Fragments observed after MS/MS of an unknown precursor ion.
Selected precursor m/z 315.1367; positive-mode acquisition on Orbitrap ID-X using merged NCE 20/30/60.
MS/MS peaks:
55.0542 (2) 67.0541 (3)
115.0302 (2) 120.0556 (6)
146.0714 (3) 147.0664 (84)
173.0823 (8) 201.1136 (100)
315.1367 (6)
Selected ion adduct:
[M+H]+
MolecularFormula:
C15H15FN6O
Total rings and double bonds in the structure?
11
Compound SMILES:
Fc1cnc(OC2CCN(c3nccn4nccc34)CC2)nc1
